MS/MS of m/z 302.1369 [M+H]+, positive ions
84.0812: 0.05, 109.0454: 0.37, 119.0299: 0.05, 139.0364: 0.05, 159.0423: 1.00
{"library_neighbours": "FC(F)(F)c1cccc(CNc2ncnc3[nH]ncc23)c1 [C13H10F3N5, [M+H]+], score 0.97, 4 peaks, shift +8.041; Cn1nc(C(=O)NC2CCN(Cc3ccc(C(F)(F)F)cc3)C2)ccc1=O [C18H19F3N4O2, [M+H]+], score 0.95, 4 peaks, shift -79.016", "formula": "C15H18F3NO2", "precursor_ion": "C15H19F3NO2+", "groups": "carboxylic acid, tertiary amine, benzene ring, pyrrolidine, trifluoromethyl", "smiles": "c1cc(CCCN2CCCC2C(=O)O)ccc1C(F)(F)F", "instrument": "Bruker timsTOF Pro 2", "collision_energy": "60 eV", "ccs": "162.7"}
